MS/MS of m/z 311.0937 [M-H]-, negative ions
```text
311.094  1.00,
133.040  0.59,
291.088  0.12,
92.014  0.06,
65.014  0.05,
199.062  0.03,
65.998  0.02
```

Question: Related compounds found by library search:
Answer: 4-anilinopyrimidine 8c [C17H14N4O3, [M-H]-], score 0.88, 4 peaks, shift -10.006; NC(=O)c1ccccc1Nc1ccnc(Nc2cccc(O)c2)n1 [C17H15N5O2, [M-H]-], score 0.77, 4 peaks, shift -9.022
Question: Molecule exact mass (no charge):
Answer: 312.1023
Question: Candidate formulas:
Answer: C11H22ClN2O4P (+1.3 ppm), C18H16O5 (+3.9 ppm), C16H13FN4O2 (-4.1 ppm); 25 CHNOPSFCl formulas within 5 ppm
Question: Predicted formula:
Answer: C16H13FN4O2
Question: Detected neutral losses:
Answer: FH (hydrogen fluoride) to 291.088
Question: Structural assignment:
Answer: Oc1cccc(Nc2ncc(F)c(Nc3cccc(O)c3)n2)c1
Question: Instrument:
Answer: Orbitrap ID-X
Question: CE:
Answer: stepped or merged NCE 20/45/60
